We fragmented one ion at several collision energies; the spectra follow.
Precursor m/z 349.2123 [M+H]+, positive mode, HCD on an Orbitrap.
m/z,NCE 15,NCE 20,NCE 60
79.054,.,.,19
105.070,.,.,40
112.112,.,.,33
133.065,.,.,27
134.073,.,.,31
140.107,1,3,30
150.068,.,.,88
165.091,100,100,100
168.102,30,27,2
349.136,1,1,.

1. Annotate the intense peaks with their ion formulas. 168.102 C9H14NO2+, 165.091 C10H13O2+, 150.068 C9H10O2+, 140.107 C8H14NO+, 134.073 C9H10O+, 133.065 C9H9O+, 112.112 C7H14N+, 105.070 C8H9+
2. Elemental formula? C19H28N2O4
3. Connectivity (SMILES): COc1ccc(C(C)NC(=O)CN2CCCCCCC2=O)cc1OC
